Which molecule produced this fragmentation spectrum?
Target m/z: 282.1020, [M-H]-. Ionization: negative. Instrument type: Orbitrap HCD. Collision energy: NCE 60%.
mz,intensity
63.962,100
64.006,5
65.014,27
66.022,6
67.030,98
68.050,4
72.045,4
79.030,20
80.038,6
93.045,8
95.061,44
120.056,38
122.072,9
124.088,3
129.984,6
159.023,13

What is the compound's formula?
C11H17N5O2S
Molecular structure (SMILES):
CCn1cc(S(=O)(=O)Nc2c(C)c(C)nn2C)cn1
